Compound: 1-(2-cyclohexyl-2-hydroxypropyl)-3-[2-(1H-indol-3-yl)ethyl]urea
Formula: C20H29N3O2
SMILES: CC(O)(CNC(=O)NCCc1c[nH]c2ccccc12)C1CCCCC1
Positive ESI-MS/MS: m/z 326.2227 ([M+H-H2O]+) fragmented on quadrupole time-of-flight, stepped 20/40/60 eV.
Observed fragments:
ABUNDANT, above 30% of base peak: m/z 144.082 [C10H10N+] 326.223 [C20H28N3O+]
LESS ABUNDANT, 5-30%: m/z 81.070 [C6H9+] 117.068 140.144 [C9H18N+] 143.074 [C10H9N+] 161.108 [C10H13N2+] 187.087 [C11H11N2O+] 216.114 [C12H14N3O+]
LOW ABUNDANCE, below 5%: m/z 91.055 [C7H7+] 115.055 [C9H7+] 123.118 [C9H15+] 127.055 [C10H7+] 132.081 [C9H10N+] 173.108
